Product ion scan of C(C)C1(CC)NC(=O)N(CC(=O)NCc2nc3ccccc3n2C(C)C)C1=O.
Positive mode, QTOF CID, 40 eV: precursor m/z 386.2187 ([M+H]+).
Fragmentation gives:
(131.0608,100) [C8H7N2+]
(141.1025,18) [C7H13N2O+]
(148.0873,23) [C8H10N3+]
(169.0976,12) [C8H13N2O2+]
(173.1076,22) [C11H13N2+]
(344.1723,21) [C17H22N5O3+]
(386.2194,5) [C20H28N5O3+]
CCS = 194.0
